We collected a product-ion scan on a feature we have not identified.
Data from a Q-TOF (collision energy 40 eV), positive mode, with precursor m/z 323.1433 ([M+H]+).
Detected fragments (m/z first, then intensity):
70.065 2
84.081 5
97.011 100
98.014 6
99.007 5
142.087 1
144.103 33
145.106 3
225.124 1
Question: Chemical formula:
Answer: C16H22N2O3S
Question: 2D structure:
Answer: Cc1cc(C2CCCN2CC(O)COCc2cccs2)on1
